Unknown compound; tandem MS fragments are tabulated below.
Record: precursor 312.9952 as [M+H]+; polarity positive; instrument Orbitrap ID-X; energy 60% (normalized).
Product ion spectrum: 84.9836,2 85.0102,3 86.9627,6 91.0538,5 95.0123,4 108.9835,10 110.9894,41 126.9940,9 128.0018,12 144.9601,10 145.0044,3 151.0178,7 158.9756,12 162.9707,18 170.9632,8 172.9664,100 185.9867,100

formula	C13H10Cl2N2OS
smiles	CC(=NNC(=O)c1cccs1)c1cc(Cl)ccc1Cl
